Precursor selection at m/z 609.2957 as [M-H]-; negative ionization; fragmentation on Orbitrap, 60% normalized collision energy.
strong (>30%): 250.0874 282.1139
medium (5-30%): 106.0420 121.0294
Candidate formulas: C31H43FN8S2 (-1.0 ppm), C40H47ClOS (-1.0 ppm), C37H42N2O6 (-2.1 ppm), C30H56ClO4PS2 (-2.7 ppm), C33H39ClN10 (-2.9 ppm); 251 CHNOPSFCl formulas within 5 ppm
Formula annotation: C37H42N2O6
Propose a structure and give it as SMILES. C1CN(C)C(Cc2ccc(O)cc2)c2cc(Oc3cc(CC4c5cc(OC)c(OC)cc5CCN4C)ccc3O)c(OC)cc21
Compound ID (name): Liensinine
